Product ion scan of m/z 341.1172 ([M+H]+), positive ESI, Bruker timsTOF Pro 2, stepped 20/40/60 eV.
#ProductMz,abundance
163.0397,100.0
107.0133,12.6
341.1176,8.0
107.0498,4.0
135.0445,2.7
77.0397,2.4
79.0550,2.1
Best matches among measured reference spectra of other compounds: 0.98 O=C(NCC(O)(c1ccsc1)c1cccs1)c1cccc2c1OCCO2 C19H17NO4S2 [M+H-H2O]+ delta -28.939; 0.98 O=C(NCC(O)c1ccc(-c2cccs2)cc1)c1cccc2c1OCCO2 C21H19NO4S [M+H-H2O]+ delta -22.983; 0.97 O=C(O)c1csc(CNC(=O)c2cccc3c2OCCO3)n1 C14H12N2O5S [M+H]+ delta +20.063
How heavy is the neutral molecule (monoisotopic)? 340.1093
Which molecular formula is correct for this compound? C15H20N2O5S
Which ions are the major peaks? 163.0397 C9H7O3+; 107.0498 C7H7O+; 107.0133 C6H3O2+
Proposed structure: O=S(C)(=O)N1CCN(C(=O)c2cccc3c2OCCO3)CC1C
